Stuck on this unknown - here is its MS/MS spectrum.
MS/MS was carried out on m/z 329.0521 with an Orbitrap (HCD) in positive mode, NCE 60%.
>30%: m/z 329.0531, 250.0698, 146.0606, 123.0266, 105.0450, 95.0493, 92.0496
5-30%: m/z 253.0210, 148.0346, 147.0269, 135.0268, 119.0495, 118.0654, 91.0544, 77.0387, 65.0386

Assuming [M+H]+, what neutral mass results? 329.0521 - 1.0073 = 328.0448 Da.
Accurate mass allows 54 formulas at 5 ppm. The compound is C17H13ClN2OS (+3.4 ppm, 12 rings plus double bonds).
My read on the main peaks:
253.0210 C11H10ClN2OS+, loss of C6H4
123.0266 C7H7S+, loss of C10H7ClN2O
91.0544 C7H7+, loss of C10H7ClN2OS
77.0387 C6H5+, loss of C11H9ClN2OS; phenyl
Fragment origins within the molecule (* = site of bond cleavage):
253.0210 *n1ncc(Sc2ccc(C)cc2)c(Cl)c1=O
123.0266 *Sc1ccc(C)cc1
91.0544 *c1ccc(C)cc1
77.0387 *c1ccccc1
Output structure Cc1ccc(Sc2cnn(-c3ccccc3)c(=O)c2Cl)cc1, formula C17H13ClN2OS.
